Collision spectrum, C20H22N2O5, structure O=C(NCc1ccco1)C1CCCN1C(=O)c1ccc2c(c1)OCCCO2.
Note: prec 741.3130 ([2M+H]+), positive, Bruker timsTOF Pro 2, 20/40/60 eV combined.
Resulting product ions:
274.1081 100 C15H16NO4+
177.0553 94 C10H9O3+
371.1606 66 C20H23N2O5+
246.1132 37 C14H16NO3+
CCS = 267.0
